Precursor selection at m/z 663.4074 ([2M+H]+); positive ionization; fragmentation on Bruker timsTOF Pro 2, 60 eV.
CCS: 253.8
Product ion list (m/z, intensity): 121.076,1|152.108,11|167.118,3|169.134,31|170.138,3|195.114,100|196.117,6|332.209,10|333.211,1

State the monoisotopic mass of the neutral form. 331.2008
Which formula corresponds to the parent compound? C17H25N5O2
Structural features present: lactam, urea, piperidine, pyrazole
SMILES: C(=O)(NC1CCc2[nH]ncc2C1)N1CCC2(CCN(C)C2=O)CC1
